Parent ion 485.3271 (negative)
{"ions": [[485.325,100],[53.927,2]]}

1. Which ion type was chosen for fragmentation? [M-H]-
2. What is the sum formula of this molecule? C30H46O5
3. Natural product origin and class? Terpenoids / Triterpenoids
4. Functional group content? carboxylic acid, alcohol, steroid-type tetracycle
5. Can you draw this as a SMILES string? C=C(C)C1CCC2(C(=O)O)CCC3(C(=O)O)C(CCC4C5(C)CCC(O)C(C)(C)C5CCC43C)C12
6. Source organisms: Heteropanax fragrans
7. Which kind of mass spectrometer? Orbitrap ID-X
8. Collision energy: NCE 20%
